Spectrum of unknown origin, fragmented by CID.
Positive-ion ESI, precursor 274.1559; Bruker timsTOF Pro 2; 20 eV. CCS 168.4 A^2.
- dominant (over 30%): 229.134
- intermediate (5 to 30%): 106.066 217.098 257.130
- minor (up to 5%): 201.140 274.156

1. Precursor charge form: [M+H]+
2. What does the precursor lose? H3N (ammonia) to 257.130, CH3NO (formamide (or NH3 + CO)) to 229.134
3. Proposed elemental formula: C15H19N3O2
4. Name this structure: 4-(2-amino-2-phenylacetyl)-1-cyclopropylpiperazin-2-one
5. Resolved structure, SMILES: C1(N2CCN(C(=O)C(N)c3ccccc3)CC2=O)CC1
